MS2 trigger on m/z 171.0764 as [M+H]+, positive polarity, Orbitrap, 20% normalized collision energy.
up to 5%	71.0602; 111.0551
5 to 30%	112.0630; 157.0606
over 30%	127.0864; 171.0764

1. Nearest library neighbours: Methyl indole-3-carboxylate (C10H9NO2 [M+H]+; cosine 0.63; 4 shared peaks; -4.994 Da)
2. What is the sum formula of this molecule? C7H10N2O3
3. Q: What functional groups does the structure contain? carboxylic acid; methoxy; pyrazole
4. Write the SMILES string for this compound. COc1c(C(=O)O)c(C)nn1C
